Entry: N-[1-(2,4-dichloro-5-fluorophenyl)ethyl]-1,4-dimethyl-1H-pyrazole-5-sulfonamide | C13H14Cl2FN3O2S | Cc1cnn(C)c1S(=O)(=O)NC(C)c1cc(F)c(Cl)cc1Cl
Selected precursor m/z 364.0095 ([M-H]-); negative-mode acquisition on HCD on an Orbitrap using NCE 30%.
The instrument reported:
m=200.049;h=100[C7H10N3O2S-] m=162.952;h=24[C6H2Cl2F-] m=364.009;h=24[C13H13Cl2FN3O2S-] m=159.023;h=19[C5H7N2O2S-] m=348.985;h=3[C12H10Cl2FN3O2S-]
